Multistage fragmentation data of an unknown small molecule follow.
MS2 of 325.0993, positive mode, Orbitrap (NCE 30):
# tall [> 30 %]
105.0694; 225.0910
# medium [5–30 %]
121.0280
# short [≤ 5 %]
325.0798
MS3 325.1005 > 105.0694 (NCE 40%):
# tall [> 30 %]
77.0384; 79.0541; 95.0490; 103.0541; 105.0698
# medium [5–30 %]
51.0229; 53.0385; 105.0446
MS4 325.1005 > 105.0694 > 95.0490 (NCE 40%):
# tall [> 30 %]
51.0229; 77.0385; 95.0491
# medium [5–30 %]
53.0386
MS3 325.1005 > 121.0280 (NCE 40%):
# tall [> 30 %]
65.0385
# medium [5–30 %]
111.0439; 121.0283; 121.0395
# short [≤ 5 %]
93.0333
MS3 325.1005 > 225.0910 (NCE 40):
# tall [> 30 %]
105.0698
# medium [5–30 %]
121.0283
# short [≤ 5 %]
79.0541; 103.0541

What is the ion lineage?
C18H17N2O2S+ -(C10H8N2O2S)-> C8H9+
C18H17N2O2S+ -(C11H12N2S)-> C7H5O2+
C18H17N2O2S+ -(C3H4N2S)-> C15H13O2+
{"adduct": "[M+H]+", "formula": "C18H16N2O2S", "smiles": "O=C(Nc1nccs1)c1ccc(OCCc2ccccc2)cc1"}
